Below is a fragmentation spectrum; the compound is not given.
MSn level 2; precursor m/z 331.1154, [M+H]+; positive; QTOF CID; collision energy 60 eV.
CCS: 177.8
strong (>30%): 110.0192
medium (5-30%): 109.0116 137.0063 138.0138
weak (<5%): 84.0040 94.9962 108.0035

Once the [M+H]+ adduct is accounted for, M = 331.1154 - 1.0073 = 330.1081 Da.
Elemental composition C14H22N2O3S2 (+2.8 ppm, RDBE 5), picked from 69 formulas within 10 ppm.
What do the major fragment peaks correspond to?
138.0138 C7H6OS+, loss of C7H17N2O2S
137.0063 C7H5OS+, loss of C7H18N2O2S
110.0192 C6H6S+, loss of C8H17N2O3S
109.0116 C6H5S+, loss of C8H18N2O3S
Possible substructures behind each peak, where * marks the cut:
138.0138 *Cc1cc(C(*)=O)sc1C
137.0063 *Cc1cc(C(*)=O)sc1C
110.0192 *Cc1cc(*)sc1C
109.0116 *Cc1cc(*)sc1C
The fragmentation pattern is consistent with Cc1sc(C(=O)N2CC(C)NC(C)C2)cc1CS(C)(=O)=O, formula C14H22N2O3S2.
Similar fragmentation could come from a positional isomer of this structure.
